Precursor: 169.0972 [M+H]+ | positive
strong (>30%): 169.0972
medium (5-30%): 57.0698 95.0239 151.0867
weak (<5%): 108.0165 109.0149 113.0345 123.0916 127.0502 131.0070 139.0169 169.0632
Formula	C8H12N2O2
Neutral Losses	H2O (water) to 151.0867; C4H8 (butene) to 113.0345
Diagnostic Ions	57.0698 = butyl cation
Name	1-ISOBUTYL-1H-PYRAZOLE-3-CARBOXYLIC ACID
Smiles	CC(C)Cn1ccc(C(=O)O)n1
Instrument	Orbitrap ID-X
Collision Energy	NCE 20%
